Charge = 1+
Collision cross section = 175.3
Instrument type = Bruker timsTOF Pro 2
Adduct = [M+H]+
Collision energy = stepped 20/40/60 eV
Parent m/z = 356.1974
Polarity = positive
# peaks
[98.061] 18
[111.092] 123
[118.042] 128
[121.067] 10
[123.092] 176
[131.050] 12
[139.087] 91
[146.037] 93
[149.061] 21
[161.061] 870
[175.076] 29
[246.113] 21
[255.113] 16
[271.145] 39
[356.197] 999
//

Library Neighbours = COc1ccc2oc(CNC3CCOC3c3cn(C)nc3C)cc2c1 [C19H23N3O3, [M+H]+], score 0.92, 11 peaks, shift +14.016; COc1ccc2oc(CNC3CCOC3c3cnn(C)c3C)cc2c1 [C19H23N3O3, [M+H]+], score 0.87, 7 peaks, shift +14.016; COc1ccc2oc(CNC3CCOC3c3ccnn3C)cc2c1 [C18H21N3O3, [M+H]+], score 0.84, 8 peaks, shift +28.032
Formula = C20H25N3O3
Fragments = 161.061 C10H9O2+, 139.087 C7H11N2O+, 123.092 C7H11N2+, 111.092 C6H11N2+
Rdbe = 10
Smiles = C1(c2c(C)nn(C)c2C)OCCC1NCc1cc2cc(OC)ccc2o1
